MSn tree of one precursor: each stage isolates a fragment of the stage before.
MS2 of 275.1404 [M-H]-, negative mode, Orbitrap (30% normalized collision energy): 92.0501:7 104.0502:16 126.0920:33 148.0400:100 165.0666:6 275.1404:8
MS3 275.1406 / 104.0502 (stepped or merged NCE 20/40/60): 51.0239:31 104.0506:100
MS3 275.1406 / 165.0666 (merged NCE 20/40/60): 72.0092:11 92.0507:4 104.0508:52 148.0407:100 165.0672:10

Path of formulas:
C15H19N2O3-, minus C8H13NO3 gives C7H6N-
C15H19N2O3-, minus C7H10O gives C8H9N2O2-
- Molecular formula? C15H20N2O3
- SMILES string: O=C(NC(Cc1ccccn1)C(=O)O)C1CCCCC1
